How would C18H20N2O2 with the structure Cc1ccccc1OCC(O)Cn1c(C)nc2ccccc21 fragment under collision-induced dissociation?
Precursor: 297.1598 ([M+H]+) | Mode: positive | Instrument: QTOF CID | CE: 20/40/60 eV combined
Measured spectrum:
picco 91.0548: 4 C7H7+; picco 92.0506: 3; picco 104.0505: 3; picco 131.0612: 33 C8H7N2+; picco 132.0685: 17 C8H8N2+; picco 133.0766: 17 C8H9N2+; picco 145.0768: 10 C9H9N2+; picco 146.0846: 30 C9H10N2+; picco 173.1082: 8 C11H13N2+; picco 175.0877: 6 C10H11N2O+; picco 297.1608: 100 C18H21N2O2+
